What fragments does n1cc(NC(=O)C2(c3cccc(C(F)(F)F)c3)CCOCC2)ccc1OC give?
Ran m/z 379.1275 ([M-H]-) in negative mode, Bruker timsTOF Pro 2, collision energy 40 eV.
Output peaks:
**intense (>30%)** 229.0844 [C12H12F3O-]
**moderate (5-30%)** 179.0679 [C11H9F2-], 189.0725 [C12H10FO-], 199.0742 [C11H10F3-], 209.0753, 227.0697 [C12H10F3O-]
**faint (<5%)** 159.0613, 169.0658 [C12H9O-], 171.0449, 197.0584 [C11H8F3-], 207.0624 [C12H9F2O-]
CCS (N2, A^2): 189.2
